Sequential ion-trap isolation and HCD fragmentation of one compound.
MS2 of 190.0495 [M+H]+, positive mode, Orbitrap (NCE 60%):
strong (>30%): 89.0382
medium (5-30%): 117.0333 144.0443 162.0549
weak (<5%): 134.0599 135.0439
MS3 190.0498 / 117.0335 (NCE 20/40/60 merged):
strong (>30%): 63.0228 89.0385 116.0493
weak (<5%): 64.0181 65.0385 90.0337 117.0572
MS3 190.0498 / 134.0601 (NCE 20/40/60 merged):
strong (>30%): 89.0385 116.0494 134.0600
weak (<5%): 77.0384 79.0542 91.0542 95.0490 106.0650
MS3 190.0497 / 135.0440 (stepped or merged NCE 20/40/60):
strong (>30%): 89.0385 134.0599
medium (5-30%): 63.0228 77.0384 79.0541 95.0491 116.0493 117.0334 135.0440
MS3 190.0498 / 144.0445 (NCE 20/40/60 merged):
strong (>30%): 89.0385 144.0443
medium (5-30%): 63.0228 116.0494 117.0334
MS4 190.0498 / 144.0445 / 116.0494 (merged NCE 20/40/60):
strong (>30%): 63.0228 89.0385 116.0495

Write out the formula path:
C10H8NO3+, minus C2O2 gives C8H8NO+
C10H8NO3+, minus C2HNO gives C8H7O2+
C10H8NO3+, minus CH2O2 gives C9H6NO+, minus CO gives C8H6N+
Molecular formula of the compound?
C10H7NO3
Molecular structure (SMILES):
O=C(O)c1cc2ccccc2c(=O)[nH]1
